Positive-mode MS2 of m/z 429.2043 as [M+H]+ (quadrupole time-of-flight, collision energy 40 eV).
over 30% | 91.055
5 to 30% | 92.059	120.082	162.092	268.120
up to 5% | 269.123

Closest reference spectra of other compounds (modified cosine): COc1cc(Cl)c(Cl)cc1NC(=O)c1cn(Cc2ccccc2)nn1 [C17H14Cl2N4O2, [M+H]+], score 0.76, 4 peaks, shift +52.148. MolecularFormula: C24H24N6O2. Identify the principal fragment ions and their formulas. 268.120 C14H14N5O+; 162.092 C10H12NO+; 120.082 C8H10N+; 91.055 C7H7+. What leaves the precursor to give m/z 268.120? C10H11NO. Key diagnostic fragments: 91.055 = benzyl/tropylium. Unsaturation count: 16. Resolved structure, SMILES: CC(=O)Nc1cccc(C(C)N(Cc2ccccc2)C(=O)c2nc3nccc(C)n3n2)c1.
